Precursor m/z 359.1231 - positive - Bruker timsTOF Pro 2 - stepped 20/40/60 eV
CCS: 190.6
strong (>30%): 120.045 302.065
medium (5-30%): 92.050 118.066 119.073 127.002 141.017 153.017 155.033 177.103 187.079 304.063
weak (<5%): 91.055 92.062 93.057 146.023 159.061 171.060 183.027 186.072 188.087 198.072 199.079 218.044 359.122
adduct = [M+H]+
formula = C19H19FN2O2S
groups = amide, thioether, benzene ring, aryl fluoride
smiles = O=C(CCSc1ccccc1F)Nc1cccc(C(=O)NC2CC2)c1
